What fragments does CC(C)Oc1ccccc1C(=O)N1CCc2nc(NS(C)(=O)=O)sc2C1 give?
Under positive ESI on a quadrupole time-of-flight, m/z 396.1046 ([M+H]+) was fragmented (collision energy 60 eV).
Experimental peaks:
m/z: 205.0098; 155.0517; 155.0428; 154.0440; 145.0659; 139.0325; 138.0253; 137.0173; 127.0332; 126.0248; 121.0290; 112.0225; 100.0245; 97.0111; 95.0607; 95.0493; 93.0342; 83.0608; 80.0511
Relative: 0.054; 0.073; 0.029; 1.000; 0.035; 0.538; 0.061; 0.075; 0.229; 0.242; 0.997; 0.084; 0.021; 0.131; 0.020; 0.020; 0.120; 0.028; 0.035
ann: C6H9N2O2S2+; -; -; C6H8N3S+; C10H9O+; C6H7N2S+; C6H6N2S+; C6H5N2S+; C5H7N2S+; C5H6N2S+; C7H5O2+; C5H6NS+; -; -; -; C6H7O+; C6H5O+; -; -
